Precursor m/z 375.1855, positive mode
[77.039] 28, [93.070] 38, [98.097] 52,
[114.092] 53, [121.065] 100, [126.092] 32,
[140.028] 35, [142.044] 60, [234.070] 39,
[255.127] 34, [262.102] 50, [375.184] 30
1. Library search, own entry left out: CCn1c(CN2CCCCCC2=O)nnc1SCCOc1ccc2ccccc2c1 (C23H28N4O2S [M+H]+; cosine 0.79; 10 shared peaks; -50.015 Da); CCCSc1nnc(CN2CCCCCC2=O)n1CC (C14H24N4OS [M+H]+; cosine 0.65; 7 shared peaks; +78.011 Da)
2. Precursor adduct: [M+H]+
3. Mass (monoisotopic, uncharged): 374.1776
4. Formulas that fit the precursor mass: C16H27FN4O3S (-1.5 ppm), C19H26N4O2S (+1.5 ppm), C21H27ClN2O2 (+5.7 ppm), C24H26N2S (-9.2 ppm); 78 CHNOPSFCl formulas within 10 ppm
5. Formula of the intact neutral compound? C19H26N4O2S
6. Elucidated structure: C(c1nnc(SCCOc2ccccc2)n1CC)N1CCCCCC1=O
7. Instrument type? Bruker timsTOF Pro 2
8. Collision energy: 40 eV
9. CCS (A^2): 192.3
